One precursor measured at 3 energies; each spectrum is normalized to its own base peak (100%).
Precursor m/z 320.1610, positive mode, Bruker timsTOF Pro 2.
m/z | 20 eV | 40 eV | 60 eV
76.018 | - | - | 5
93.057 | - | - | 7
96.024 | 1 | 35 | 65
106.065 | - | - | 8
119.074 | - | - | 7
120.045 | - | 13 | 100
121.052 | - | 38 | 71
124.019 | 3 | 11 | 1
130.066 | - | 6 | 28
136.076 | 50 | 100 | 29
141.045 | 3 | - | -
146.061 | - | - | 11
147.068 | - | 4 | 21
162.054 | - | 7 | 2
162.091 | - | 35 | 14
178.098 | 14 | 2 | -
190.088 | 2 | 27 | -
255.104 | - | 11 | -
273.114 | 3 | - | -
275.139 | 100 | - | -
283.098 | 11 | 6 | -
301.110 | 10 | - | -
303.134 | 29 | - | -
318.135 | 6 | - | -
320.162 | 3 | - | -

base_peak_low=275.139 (C15H19N2O3+); base_peak_high=120.045 (C7H6NO+)
Q: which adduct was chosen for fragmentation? [M+H]+
Molecular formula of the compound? C16H21N3O4
Elucidated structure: COc1ccccc1N1CC(C(=O)NC(C)(C)C(N)=O)CC1=O
